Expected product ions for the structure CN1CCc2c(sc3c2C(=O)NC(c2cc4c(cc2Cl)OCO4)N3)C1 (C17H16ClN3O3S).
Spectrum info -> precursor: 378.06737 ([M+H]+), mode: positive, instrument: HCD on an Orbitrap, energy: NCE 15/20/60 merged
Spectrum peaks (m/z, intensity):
S above 30% of base peak: 335.02498 [C15H12ClN2O3S+]. M 5-30%: 317.99863 [C15H9ClNO3S+], 184.01589 [C8H7ClNO2+], 282.02194 [C15H8NO3S+], 378.06697 [C17H17ClN3O3S+], 152.01643 [C7H6NOS+], 222.05522, 44.04951 [C2H6N+], 274.99240 [C14H8ClO2S+], 255.03513. W below 5%: 164.04977, 224.01633, 210.05531, 283.03027, 254.02705 [C14H8NO2S+], 196.02144, 241.03137, 225.02451, 124.02166 [C6H6NS+], 300.06464.
